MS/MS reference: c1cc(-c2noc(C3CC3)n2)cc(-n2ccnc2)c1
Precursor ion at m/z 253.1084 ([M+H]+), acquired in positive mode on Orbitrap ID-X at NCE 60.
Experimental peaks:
Big peaks (over 30%): 117.057 / 170.071 / 185.082 [C10H9N4+] / 186.066 | Mid-size peaks (5 to 30%): 42.034 / 90.033 / 104.049 / 116.049 / 131.060 [C8H7N2+] / 132.044 / 134.060 / 142.052 [C9H6N2+] / 143.060 [C9H7N2+] / 144.055 / 144.068 [C9H8N2+] / 145.039 [C8H5N2O+]
